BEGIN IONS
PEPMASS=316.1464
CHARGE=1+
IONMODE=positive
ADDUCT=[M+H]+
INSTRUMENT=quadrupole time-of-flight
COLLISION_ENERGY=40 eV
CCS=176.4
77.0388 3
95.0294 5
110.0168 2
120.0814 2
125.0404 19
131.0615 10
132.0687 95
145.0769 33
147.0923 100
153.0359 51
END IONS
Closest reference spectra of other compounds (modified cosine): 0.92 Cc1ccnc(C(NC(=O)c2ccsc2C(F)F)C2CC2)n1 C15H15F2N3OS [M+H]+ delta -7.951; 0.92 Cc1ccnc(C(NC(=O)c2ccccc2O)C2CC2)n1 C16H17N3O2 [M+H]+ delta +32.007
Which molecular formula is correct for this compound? C17H18FN3O2
Peak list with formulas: 153.0359 C8H6FO2+, 132.0687 C8H8N2+, 125.0404 C7H6FO+, 95.0294 C6H4F+
Do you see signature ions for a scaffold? 77.0388 = phenyl
How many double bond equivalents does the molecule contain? 10
Assigned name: N-[cyclopropyl(4-methylpyrimidin-2-yl)methyl]-4-fluoro-3-methoxybenzamide
SMILES: n1c(C)ccnc1C(NC(=O)c1ccc(F)c(OC)c1)C1CC1
